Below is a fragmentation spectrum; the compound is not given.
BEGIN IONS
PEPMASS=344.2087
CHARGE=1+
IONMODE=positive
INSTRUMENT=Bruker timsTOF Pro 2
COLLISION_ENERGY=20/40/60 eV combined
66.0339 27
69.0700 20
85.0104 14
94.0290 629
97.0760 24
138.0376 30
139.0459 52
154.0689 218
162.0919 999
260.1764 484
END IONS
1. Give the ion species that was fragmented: [M+H]+
2. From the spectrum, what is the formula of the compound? C18H25N5O2
3. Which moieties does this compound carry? amide; tertiary amine; piperazine
4. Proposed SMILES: n1oc(C2CN(C(=O)c3cccn3C3CCCC3)CCN2C)nc1C
